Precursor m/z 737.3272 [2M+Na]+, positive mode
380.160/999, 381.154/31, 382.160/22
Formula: C19H23N3O4. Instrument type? Bruker timsTOF Pro 2. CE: 40 eV. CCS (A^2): 289.5.
